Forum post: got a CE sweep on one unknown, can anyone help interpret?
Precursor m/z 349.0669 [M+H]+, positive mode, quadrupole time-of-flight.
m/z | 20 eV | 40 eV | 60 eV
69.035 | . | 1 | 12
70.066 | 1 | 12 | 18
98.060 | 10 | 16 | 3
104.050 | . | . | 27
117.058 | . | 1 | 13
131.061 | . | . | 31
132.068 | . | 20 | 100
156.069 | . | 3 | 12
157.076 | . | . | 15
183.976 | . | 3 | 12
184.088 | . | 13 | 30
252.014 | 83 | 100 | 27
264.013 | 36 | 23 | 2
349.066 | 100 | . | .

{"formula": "C15H17BrN4O", "smiles": "Cc1cc(NC(=O)C2CCNC2)n(-c2cccc(Br)c2)n1"}
